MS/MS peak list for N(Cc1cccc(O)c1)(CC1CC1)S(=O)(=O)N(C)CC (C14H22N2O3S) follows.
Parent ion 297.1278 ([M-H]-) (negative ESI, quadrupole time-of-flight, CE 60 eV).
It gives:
163.054/21
134.029/14
133.019/11
118.029/3
107.051/41
106.043/59
93.997/6
92.988/4
92.030/5
92.027/7
64.971/19
63.963/100
CCS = 172.4
